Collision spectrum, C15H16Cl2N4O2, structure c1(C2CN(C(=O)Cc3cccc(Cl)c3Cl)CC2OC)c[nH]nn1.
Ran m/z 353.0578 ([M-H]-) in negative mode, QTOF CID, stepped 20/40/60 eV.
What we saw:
# major
167.0938 [C7H11N4O-]
# moderate
108.0560 [C5H6N3-], 135.0667 [C6H7N4-], 353.0575 [C15H15Cl2N4O2-]
# minor
107.0482
CCS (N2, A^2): 189.1
